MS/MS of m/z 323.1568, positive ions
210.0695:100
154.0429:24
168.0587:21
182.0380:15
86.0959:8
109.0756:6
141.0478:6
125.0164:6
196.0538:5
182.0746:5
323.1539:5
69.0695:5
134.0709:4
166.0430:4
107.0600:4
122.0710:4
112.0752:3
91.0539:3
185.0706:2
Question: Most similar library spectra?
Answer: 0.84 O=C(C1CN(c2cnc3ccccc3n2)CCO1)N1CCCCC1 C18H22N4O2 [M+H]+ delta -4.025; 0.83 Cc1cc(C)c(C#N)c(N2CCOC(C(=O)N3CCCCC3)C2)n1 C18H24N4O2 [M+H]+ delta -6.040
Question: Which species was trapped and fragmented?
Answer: [M+H]+
Question: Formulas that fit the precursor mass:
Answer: C22H23Cl (+2.2 ppm), C20H22N2S (-2.6 ppm), C14H21F3N2O3 (-2.8 ppm), C16H25ClF2O2 (-4.9 ppm); 23 CHNOPSFCl formulas within 5 ppm
Question: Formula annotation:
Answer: C20H22N2S
Question: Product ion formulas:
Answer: 86.0959 C5H12N+, 69.0695 C5H9+
Question: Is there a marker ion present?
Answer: 91.0539 = benzyl/tropylium
Question: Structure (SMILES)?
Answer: CN(C)CCCC1c2ccccc2Sc2ccccc2C1C#N
Question: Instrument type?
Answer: Orbitrap ID-X
Question: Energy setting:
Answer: 60% (normalized)
